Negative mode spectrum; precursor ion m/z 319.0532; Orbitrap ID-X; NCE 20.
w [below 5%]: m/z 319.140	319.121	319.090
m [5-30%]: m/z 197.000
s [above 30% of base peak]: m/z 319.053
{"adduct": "[M-H]-", "candidate_formulas": "C12H14ClF5O2 (+0.7 ppm), C11H14F5O3P (+1.3 ppm), C18H9FN2O3 (+2.4 ppm), C17H14ClFO3 (-3.4 ppm); 47 CHNOPSFCl formulas within 5 ppm", "formula": "C17H14ClFO3", "rdbe": "10", "smiles": "O(CCc1ccc(F)cc1)C(=O)C=Cc1ccc(Cl)c(O)c1", "name": "(E)-4-FLUOROPHENETHYL 3-(4-CHLORO-3-HYDROXYPHENYL)ACRYLATE"}
